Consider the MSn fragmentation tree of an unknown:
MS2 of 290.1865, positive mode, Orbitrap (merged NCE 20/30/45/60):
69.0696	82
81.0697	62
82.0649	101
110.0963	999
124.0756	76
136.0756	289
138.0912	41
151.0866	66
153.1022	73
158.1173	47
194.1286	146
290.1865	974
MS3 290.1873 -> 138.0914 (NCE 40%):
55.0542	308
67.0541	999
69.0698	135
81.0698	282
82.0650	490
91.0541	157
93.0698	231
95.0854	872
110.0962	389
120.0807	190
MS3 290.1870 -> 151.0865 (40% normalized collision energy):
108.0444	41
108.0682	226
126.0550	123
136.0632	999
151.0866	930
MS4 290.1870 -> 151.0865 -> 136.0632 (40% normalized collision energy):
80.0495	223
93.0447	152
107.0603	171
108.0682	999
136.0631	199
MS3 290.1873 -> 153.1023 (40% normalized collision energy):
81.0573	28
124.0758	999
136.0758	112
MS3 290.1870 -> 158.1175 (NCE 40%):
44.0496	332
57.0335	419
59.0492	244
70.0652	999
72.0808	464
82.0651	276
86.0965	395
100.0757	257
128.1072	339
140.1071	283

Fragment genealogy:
C16H24N3O2+ -(C8H12N2O)-> C8H12NO+
C16H24N3O2+ -(C8H13NO)-> C8H11N2O+ -(CH3)-> C7H8N2O+
C16H24N3O2+ -(C8H11NO)-> C8H13N2O+
- How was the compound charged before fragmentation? [M+H]+
- Proposed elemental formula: C16H23N3O2
- Identify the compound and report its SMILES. COc1cc(CCNC(=O)C23CCCC2NCC3)ccn1
